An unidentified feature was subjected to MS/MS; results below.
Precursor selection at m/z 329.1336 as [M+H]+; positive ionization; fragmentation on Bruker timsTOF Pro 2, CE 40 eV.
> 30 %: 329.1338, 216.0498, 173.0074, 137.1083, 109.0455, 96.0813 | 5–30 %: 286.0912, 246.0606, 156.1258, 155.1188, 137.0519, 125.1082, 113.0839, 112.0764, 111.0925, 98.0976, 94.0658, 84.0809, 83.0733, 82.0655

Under [M+H]+, neutral M equals 329.1336 - 1.0073 = 328.1263 Da.
Accurate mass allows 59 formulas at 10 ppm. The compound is C15H21FN2O3S (+1.9 ppm, 6 rings plus double bonds).
Which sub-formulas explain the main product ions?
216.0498 C9H11FNO2S+, loss of C6H11NO
173.0074 C7H6FO2S+, loss of C8H16N2O
155.1188 C8H15N2O+, loss of C7H7FO2S
125.1082 C7H13N2+, loss of C8H9FO3S
109.0455 C7H6F+, loss of C8H16N2O3S; fluorobenzyl
96.0813 C6H10N+, loss of C9H12FNO3S
83.0733 C5H9N+, loss of C10H13FNO3S
Fragment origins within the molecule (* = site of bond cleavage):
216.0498 *CCN(*)S(=O)(=O)c1c(C)cccc1F
173.0074 *S(=O)(=O)c1c(C)cccc1F
155.1188 *N1CCOC2CCN(C)CC21
109.0455 *c1c(C)cccc1F
Structure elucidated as c1ccc(F)c(S(=O)(=O)N2CCOC3CCN(C)CC32)c1C; its formula is C15H21FN2O3S.
